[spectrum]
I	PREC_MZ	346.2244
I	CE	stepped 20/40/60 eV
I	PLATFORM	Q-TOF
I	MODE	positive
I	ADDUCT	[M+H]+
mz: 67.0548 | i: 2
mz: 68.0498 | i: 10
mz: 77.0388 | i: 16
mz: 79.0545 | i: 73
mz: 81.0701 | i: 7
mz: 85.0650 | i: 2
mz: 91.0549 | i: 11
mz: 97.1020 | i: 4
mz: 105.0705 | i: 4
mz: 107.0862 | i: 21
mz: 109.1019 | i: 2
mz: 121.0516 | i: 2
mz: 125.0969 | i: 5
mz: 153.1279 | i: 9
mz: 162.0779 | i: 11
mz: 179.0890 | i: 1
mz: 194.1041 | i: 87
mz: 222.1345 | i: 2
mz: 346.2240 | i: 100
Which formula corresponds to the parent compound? C18H27N5O2. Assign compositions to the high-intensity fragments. 194.1041 C8H12N5O+, 107.0862 C8H11+, 91.0549 C7H7+, 79.0545 C6H7+, 77.0388 C6H5+. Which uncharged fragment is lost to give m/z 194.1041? C10H16O. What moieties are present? methoxy; pyrimidine. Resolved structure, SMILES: CCOC1CC(N(C)c2cc(COC)nc3ncnn23)C12CCCC2.
